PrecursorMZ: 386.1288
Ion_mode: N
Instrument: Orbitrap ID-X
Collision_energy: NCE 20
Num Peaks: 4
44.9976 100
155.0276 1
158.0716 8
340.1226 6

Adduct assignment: [M+HCOO]-. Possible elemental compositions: C17H19N5OS (-1.3 ppm), C17H25ClNO2P (-1.6 ppm), C16H23NO5S (+2.6 ppm), C18H20N3O2P (+3.8 ppm); 26 CHNOPSFCl formulas within 5 ppm. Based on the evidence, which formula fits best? C17H19N5OS. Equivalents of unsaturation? 11. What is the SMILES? Cc1cc(-c2cccnc2)nn1CCNC(=O)NCc1cccs1.
